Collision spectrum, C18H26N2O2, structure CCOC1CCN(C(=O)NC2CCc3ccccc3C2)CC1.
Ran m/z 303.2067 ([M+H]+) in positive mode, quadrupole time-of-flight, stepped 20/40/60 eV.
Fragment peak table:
HIGH, 30-100%: [84.0812 [C5H10N+]	130.1229 [C7H16NO+]]
MID, 5-30%: [91.0547 [C7H7+]	128.0705 [C6H10NO2+]	131.0859 [C10H11+]	156.1021 [C8H14NO2+]	303.2069 [C18H27N2O2+]]
LOW, 0-5%: [112.1123 [C7H14N+]	115.0543 [C9H7+]	116.0624 [C9H8+]	257.1650 [C16H21N2O+]]
